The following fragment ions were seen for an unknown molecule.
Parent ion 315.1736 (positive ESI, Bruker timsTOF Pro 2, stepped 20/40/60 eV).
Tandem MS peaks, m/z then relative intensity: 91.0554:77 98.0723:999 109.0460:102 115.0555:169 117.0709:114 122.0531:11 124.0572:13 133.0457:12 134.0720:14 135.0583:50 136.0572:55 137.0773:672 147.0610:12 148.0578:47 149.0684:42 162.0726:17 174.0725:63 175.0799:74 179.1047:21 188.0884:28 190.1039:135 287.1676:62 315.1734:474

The [M+H]+ assignment implies a neutral mass of 315.1736 - 1.0073 = 314.1663 Da.
Candidate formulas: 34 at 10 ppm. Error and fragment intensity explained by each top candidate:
C13H20F2N6O -1.1 ppm, 93%
C16H19FN6 +2.5 ppm, 97%
C15H23FN2O4 +6.8 ppm, 80%
C13H23FN6S -8.2 ppm, 95%
On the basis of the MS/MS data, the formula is C16H19FN6 (+2.5 ppm; 10 rings and double bonds).
Assigned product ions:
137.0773 C9H10F+, loss of C7H10N6
117.0709 C9H9+, loss of C7H11FN6
115.0555 C9H7+, loss of C7H13FN6
109.0460 C7H6F+, loss of C9H14N6; fluorobenzyl
98.0723 C4H8N3+, loss of C12H12FN3
91.0554 C7H7+, loss of C9H13FN6; benzyl/tropylium
Each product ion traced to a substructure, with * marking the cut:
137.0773 *C(C)c1ccc(F)cc1C
117.0709 *c1ccc(C(*)C)c(C)c1
115.0555 *c1ccc(C(*)C)c(C)c1
109.0460 *c1ccc(F)cc1C
Result: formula C16H19FN6, SMILES Cc1nc(C)n(Cc2cn(C(C)c3ccc(F)cc3C)nn2)n1
